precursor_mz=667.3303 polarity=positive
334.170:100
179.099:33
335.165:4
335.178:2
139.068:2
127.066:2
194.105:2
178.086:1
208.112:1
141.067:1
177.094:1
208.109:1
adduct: [2M+H]+
formula: C16H20FN5O2
smiles: Cc1cnc(NC2CCN(c3cc(=O)n(C)c(=O)n3C)C2)c(F)c1
instrument: Bruker timsTOF Pro 2
collision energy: 20/40/60 eV combined
